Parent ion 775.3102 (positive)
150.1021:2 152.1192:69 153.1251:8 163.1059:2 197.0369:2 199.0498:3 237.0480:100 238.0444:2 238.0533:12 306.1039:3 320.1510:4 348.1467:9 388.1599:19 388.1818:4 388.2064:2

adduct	[2M+H]+
neutral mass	387.1507
formula	C19H19F2N5O2
precursor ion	C38H39F4N10O4+
groups	amide, benzene ring, piperidine, pyrazole
smiles	O=C(c1c[nH]nc1-c1cccc(OC(F)F)c1)N1CCC(c2ccn[nH]2)CC1
instrument	Bruker timsTOF Pro 2
collision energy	60 eV
ccs	265.7
